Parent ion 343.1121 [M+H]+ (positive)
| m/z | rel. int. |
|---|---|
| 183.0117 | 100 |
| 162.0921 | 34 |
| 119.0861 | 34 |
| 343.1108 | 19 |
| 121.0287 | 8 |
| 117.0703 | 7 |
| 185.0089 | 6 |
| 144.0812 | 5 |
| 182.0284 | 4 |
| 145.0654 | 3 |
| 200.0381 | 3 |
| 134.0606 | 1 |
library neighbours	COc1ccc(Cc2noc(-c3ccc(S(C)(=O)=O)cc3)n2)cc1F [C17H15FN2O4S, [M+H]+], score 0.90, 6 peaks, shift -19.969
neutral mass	342.1038
formula	C18H18N2O3S
precursor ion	C18H19N2O3S+
rdbe	11
name	3-[(2-ethylphenyl)methyl]-5-(4-methanesulfonylphenyl)-1,2,4-oxadiazole
smiles	c1cccc(Cc2noc(-c3ccc(S(C)(=O)=O)cc3)n2)c1CC
instrument	Bruker timsTOF Pro 2
collision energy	20 eV
ccs	186.0
